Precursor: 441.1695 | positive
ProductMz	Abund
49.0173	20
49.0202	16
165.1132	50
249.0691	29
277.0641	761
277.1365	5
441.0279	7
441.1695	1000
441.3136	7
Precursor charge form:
[M+H]+
Anyone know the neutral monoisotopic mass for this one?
440.1631
Predicted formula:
C21H24N6O3S
Fragment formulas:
277.0641 C13H13N2O3S+; 165.1132 C8H13N4+
Best-matching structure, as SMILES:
COc1ccc(OC)c(Nc2nc(CC(=O)N3CCN(c4ncccn4)CC3)cs2)c1
MS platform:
Orbitrap ID-X
Energy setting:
NCE 20
